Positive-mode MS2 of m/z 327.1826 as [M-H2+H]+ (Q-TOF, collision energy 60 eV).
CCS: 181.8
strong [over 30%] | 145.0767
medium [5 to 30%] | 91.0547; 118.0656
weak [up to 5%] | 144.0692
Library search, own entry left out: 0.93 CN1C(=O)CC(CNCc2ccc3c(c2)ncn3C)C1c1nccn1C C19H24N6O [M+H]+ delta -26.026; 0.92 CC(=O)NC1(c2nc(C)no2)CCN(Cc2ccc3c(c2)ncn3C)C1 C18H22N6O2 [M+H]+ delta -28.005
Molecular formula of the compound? C18H24N4O2
Write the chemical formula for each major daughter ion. 145.0767 C9H9N2+, 118.0656 C8H8N+, 91.0547 C7H7+
SMILES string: O=C(NC)NC(=O)CCN1CCCCC1c1cc2ccccc2[nH]1
Which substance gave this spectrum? 1-{3-[2-(1H-indol-2-yl)piperidin-1-yl]propanoyl}-3-methylurea
